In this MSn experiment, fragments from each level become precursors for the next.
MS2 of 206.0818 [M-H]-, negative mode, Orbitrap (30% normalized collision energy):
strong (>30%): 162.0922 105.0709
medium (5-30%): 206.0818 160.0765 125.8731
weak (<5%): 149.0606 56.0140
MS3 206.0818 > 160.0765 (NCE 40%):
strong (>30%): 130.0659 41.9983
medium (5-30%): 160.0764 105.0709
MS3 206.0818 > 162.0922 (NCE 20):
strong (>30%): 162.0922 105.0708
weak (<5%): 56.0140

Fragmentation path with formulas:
C11H12NO3- -(CH2O2)-> C10H10NO-
C11H12NO3- -(CO2)-> C10H12NO-
MolecularFormula:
C11H13NO3
Annotated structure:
Cc1ccc(C(=O)NCC(=O)O)cc1C
What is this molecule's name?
3,4-Dimethylhippuric acid
